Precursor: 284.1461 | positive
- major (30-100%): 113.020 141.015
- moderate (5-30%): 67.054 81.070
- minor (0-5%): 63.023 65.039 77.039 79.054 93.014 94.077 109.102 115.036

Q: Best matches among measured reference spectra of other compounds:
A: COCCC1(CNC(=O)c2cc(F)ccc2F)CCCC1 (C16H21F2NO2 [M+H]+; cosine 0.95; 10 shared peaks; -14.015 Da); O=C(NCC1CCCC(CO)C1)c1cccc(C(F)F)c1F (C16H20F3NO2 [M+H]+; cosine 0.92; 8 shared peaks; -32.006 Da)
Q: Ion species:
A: [M+H]+
Q: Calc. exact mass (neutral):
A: 283.1384
Q: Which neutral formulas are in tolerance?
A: C15H19F2NO2 (+1.5 ppm), C10H20ClF2N5 (+4.6 ppm), C15H22FNOS (-6.3 ppm); 17 CHNOPSFCl formulas within 10 ppm
Q: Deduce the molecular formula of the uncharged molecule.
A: C15H19F2NO2
Q: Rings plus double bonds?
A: 6
Q: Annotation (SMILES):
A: CC1(CNC(=O)c2cccc(F)c2F)CCCCC1O
Q: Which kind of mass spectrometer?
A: Bruker timsTOF Pro 2
Q: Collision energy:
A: 60 eV
Q: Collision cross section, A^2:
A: 160.9
